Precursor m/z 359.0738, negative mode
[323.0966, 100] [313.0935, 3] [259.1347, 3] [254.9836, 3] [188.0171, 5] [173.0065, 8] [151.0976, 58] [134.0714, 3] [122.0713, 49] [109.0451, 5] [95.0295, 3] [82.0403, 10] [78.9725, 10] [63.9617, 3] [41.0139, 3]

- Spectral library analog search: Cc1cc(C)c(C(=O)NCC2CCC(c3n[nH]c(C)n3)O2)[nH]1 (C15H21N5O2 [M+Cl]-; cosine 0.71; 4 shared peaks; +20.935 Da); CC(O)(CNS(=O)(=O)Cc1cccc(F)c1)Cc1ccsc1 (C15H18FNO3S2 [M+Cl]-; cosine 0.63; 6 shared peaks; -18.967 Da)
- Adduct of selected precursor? [M+Cl]-
- Give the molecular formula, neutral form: C14H17FN4O2S
- Exam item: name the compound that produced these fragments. 3-{1-[(3-FLUOROPHENYL)METHANESULFONYL]PYRROLIDIN-2-YL}-5-METHYL-4H-1,2,4-TRIAZOLE
- 2D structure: Cc1nc(C2CCCN2S(=O)(=O)Cc2cccc(F)c2)n[nH]1
- MS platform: Orbitrap ID-X
- Collision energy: merged NCE 15/20/60
